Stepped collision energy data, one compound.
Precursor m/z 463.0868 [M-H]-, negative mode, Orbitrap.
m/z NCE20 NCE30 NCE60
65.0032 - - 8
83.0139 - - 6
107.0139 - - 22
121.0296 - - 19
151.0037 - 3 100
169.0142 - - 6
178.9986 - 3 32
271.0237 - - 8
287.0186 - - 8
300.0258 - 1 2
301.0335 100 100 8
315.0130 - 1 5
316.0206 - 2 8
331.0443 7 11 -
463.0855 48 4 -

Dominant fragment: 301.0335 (C15H9O7-) at low energy, 151.0037 (C7H3O4-) at high energy.
- Annotate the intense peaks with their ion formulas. 331.0443 C16H11O8-, 301.0335 C15H9O7-, 151.0037 C7H3O4-, 121.0296 C7H5O2-, 107.0139 C6H3O2-
- Molecular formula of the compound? C21H20O12
- What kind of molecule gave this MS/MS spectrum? Flavonoids / Flavonoid glycosides
- Any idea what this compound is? quercetin-3'-glucoside
- Annotation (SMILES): O=c1c(O)c(-c2ccc(O)c(OC3OC(CO)C(O)C(O)C3O)c2)oc2cc(O)cc(O)c12
- Organisms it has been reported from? Gossypium hirsutum, Gossypium arboreum
